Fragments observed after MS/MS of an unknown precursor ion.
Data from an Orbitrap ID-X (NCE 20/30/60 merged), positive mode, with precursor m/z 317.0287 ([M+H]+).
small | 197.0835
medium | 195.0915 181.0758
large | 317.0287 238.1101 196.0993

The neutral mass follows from [M+H]+ as 317.0287 - 1.0073 = 316.0214 Da.
The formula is C15H13BrN2O (+0.9 ppm, RDBE 10).
Fragment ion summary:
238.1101 C15H14N2O+, loss of a bromine radical (Br)
196.0993 C13H12N2+, loss of C2H2BrO
195.0915 C13H11N2+, loss of C2H3BrO
Interpreted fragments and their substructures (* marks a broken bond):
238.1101 *c1ccc2c(c1)c1cc(NC(C)=O)ccc1n2C
196.0993 *Nc1ccc2c(c1)c1cc(*)ccc1n2C
195.0915 *Nc1ccc2c(c1)c1cc(*)ccc1n2C
This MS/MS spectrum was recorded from CC(=O)Nc1ccc2c(c1)c1cc(Br)ccc1n2C, which has the formula C15H13BrN2O.
